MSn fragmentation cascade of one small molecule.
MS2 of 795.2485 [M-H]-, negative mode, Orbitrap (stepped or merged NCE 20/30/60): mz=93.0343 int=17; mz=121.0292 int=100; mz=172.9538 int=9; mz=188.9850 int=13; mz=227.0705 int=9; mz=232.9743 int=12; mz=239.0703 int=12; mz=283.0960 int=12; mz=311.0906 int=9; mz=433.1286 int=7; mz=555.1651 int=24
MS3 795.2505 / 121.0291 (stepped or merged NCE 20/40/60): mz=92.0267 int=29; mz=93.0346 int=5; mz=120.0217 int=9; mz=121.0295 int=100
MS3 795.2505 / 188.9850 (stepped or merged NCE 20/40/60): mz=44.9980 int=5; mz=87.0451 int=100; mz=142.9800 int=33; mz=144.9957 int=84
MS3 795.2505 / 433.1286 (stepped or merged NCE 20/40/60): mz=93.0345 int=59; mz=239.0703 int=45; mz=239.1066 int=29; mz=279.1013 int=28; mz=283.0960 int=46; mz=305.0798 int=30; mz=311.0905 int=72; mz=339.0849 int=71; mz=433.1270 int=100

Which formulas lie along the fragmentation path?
C40H43O17-, minus C33H38O15 gives C7H5O2-
C40H43O17-, minus C15H22O10 gives C25H21O7-
{"formula": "C40H44O17", "name": "challenge-187", "smiles": "OCC1OC(c2c(O)cc(C3C(c4ccc(O)cc4)OC(c4ccc(O)cc4)C3c3cc(O)c(C4OC(CO)C(O)C(O)C4O)c(O)c3)cc2O)C(O)C(O)C1O"}
